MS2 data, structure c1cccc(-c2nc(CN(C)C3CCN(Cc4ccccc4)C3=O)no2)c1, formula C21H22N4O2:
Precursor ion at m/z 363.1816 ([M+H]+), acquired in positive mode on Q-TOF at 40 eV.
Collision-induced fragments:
Strong: [72.0819,91.0549,189.1398,217.1347]
Medium: [70.0657,146.0974]
Weak: [105.0341,158.0975]
